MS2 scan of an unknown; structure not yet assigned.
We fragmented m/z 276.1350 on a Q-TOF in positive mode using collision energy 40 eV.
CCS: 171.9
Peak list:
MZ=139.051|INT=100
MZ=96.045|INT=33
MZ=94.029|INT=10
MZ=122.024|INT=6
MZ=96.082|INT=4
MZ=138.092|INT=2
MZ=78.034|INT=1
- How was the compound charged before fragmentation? [M+H]+
- Deduce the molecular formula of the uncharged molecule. C14H17N3O3
- What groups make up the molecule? amide; pyridine
- Report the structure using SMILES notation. Cc1noc(C)c1C(C)(C)NC(=O)c1cncc(O)c1
